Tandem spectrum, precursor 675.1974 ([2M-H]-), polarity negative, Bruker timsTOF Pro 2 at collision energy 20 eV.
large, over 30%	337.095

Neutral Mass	338.1033
Formula	C16H19ClN2O4
